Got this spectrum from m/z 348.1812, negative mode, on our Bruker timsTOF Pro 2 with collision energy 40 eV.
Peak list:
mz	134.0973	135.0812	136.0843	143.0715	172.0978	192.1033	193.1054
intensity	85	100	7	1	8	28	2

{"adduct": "[M-H]-", "formula": "C19H27NO5", "smiles": "CC(C)c1ccccc1OCC(=O)NCC(C(=O)O)C1CCOCC1"}
